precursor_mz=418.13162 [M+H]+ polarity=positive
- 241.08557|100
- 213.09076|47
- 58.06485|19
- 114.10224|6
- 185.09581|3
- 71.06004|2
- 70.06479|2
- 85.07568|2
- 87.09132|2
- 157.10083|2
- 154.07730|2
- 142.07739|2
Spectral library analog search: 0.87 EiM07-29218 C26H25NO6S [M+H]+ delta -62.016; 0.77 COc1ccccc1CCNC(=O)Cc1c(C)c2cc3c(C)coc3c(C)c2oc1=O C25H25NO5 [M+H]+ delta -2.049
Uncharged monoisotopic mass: 417.1246
Which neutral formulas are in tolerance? C15H22ClFN7O2P (-0.4 ppm), C21H23NO6S (-0.6 ppm), C20H18F3N5S (+2.0 ppm), C14H26ClFN3O6P (+2.8 ppm), C17H16F5N5O2 (+4.6 ppm); 89 CHNOPSFCl formulas within 5 ppm
Q: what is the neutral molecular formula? C21H23NO6S
Translate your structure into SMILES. N(C(=O)Cc1c(C)c2c(cc(C)c3c(C)coc32)oc1=O)C1(C)CCS(=O)(=O)C1
Name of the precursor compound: N-(3-methyl-1,1-dioxidotetrahydro-3-thienyl)-2-(3,4,9-trimethyl-7-oxo-7H-furo[2,3-f]chromen-8-yl)acetamide
Instrument: Orbitrap ID-X
Collision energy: NCE 60%
